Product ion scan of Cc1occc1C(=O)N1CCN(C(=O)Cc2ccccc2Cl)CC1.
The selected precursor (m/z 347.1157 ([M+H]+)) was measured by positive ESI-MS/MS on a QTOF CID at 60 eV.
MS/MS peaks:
[89.039]=5 C7H5+
[90.047]=2 C7H6+
[109.029]=100 C6H5O2+
[125.016]=50 C7H6Cl+
Ion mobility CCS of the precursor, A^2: 180.8
